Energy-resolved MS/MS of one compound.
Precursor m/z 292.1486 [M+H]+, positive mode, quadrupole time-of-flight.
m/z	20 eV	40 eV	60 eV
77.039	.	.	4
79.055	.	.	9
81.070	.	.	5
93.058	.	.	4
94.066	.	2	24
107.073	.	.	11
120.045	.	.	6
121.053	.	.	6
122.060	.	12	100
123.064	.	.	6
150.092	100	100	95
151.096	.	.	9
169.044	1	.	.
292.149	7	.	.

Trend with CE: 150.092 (C9H12NO+) dominant early, 122.060 (C7H8NO+) dominant late.
fragments	150.092 C9H12NO+; 122.060 C7H8NO+; 107.073 C7H9N+; 94.066 C6H8N+
formula	C15H21N3OS
smiles	CCc1nc(NC(=O)c2cc(C)n(CC)c2C)sc1C
